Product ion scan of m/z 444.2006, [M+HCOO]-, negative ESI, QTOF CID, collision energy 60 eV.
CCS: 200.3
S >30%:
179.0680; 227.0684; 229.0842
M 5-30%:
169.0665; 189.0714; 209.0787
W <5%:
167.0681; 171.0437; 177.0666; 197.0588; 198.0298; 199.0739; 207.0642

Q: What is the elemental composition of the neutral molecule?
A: C21H28F3NO3
Q: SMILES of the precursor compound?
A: CC(C(=O)NCC1(c2cccc(C(F)(F)F)c2)CCOCC1)C1CCOCC1
